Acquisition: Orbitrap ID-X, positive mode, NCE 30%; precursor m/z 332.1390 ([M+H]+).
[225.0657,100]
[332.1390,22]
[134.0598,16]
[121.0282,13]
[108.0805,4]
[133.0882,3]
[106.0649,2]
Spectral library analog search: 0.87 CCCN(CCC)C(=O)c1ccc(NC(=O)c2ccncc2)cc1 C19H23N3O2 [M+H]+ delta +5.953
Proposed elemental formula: C20H17N3O2
For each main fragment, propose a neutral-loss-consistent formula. 225.0657 C13H9N2O2+; 134.0598 C8H8NO+; 108.0805 C7H10N+
Unsaturation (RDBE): 14
Name: N-{4-[(methylanilino)carbonyl]phenyl}isonicotinamide
Inferred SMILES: CN(C(=O)c1ccc(NC(=O)c2ccncc2)cc1)c1ccccc1
